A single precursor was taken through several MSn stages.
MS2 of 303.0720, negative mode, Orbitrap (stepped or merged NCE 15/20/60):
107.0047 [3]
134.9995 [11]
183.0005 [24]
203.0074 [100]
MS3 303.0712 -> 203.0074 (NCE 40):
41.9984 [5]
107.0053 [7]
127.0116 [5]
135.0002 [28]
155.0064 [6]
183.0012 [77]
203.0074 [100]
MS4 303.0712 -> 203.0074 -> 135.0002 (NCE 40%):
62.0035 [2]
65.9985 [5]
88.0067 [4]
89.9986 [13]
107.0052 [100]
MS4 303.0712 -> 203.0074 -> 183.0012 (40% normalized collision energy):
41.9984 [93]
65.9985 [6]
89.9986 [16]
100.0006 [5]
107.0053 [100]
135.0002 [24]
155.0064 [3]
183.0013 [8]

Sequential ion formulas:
C11H10F3N4O3- -(C4H8N2O)-> C7H2F3N2O2- -(FH)-> C7HF2N2O2-
1. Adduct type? [M-H]-
2. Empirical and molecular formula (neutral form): C11H11F3N4O3
3. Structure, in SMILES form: O=C1CN(C(=O)Nc2cc(C(F)(F)F)c[nH]c2=O)CCN1
